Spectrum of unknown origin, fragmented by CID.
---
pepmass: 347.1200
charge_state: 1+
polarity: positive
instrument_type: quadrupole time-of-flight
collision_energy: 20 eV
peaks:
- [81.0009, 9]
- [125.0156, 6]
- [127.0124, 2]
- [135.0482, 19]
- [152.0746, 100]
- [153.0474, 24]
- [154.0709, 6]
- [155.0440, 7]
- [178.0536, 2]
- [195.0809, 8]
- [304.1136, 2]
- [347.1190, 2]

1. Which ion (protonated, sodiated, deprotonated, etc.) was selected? [M+H]+
2. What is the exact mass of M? 346.1118
3. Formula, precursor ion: C15H24ClN2O3S+
4. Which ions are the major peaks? 152.0746 C5H14NO2S+, 135.0482 C5H11O2S+, 125.0156 C7H6Cl+, 81.0009 CH5O2S+
5. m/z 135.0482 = C5H11O2S+
6. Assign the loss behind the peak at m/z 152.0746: C10H10ClNO
7. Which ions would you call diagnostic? 125.0156 = chlorobenzyl
8. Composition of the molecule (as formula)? C15H23ClN2O3S
9. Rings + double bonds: 5
10. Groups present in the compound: urea, benzene ring, aryl chloride
11. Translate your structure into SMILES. CCC(NC(=O)NC(C)CCS(C)(=O)=O)c1ccc(Cl)cc1
12. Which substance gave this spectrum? 1-[1-(4-chlorophenyl)propyl]-3-(4-methanesulfonylbutan-2-yl)urea
